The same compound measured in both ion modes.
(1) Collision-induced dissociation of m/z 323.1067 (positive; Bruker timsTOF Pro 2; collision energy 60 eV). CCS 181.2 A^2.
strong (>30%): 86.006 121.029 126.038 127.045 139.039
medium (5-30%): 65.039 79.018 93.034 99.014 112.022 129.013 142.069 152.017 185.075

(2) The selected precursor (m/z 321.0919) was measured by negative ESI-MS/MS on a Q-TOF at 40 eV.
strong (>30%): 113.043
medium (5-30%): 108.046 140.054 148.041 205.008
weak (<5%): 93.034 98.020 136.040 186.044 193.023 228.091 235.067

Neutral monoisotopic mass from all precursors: 322.0994 from 323.1067 as [M+H]+, 322.0992 from 321.0919 as [M-H]-.
{"formula": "C15H18N2O4S", "fragments": "from the [M+H]+ precursor, 139.039 C7H7O3+; 127.045 C6H9NS+; 126.038 C6H8NS+; 121.029 C7H5O2+; 86.006 C3H4NS+", "name": "5-{[(4-tert-butyl-1,3-thiazol-5-yl)formamido]methyl}-2-methylfuran-3-carboxylic acid", "smiles": "Cc1oc(CNC(=O)c2scnc2C(C)(C)C)cc1C(=O)O"}
